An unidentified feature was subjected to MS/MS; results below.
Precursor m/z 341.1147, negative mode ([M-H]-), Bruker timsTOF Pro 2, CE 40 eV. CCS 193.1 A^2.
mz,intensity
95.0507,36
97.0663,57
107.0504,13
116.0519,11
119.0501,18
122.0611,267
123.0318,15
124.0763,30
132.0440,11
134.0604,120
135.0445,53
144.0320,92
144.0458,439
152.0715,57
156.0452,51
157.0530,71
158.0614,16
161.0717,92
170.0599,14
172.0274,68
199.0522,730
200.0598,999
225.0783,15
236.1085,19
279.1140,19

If [M-H]- is correct, the neutral compound is 341.1147 + 1.0073 = 342.1220 Da.
Formula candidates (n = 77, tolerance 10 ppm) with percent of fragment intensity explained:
C11H18N8O3S -0.8 ppm, 100%
C18H18N2O5 +1.2 ppm, 100%
C15H19FN2O6 -2.2 ppm, 100%
Rather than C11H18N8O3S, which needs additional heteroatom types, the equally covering C18H18N2O5 is selected (+1.2 ppm, RDBE 11).
Main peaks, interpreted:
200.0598 C11H8N2O2-, loss of C7H9O3
199.0522 C11H7N2O2-, loss of C7H10O3
144.0458 C9H6NO-, loss of C9H11NO4
134.0604 C8H8NO-, loss of C10H9NO4
122.0611 C7H8NO-, loss of C11H9NO4
Substructure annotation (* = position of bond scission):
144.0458 *NC(*)c1ccc2c(c1)CCO2
122.0611 *c1noc2c1CCCC2
Formula C18H18N2O5 - structure O=C(NC(C(=O)O)c1ccc2c(c1)CCO2)c1noc2c1CCCC2.
